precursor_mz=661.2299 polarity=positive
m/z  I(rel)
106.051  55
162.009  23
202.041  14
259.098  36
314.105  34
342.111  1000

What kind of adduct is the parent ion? [2M+Na]+. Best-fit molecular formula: C15H18ClN5O. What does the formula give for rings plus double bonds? 9. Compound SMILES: Cc1c(NC(=O)C2CCN(c3ccccc3Cl)C2)nnn1C. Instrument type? Bruker timsTOF Pro 2. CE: 60 eV. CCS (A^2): 262.6.
